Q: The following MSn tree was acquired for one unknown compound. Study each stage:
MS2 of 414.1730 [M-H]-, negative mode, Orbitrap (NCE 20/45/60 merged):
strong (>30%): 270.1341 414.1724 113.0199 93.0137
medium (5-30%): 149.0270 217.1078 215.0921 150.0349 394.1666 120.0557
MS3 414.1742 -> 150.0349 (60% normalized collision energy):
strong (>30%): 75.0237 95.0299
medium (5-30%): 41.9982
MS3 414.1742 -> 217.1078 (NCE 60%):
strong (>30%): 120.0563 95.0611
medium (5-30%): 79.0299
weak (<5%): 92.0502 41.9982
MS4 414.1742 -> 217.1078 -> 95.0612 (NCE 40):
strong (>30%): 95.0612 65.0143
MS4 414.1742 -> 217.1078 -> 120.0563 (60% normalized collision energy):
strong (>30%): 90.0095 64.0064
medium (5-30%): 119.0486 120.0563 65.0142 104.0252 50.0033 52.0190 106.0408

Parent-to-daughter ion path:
C21H22F2N5O2- -(C10H9F2NO)-> C11H13N4O- -(C6H6N2O)-> C5H7N2-
formula	C21H23F2N5O2
smiles	Cc1nn(-c2nc(=O)c(C)c(C)[nH]2)c(C)c1CCC(=O)NCc1c(F)cccc1F
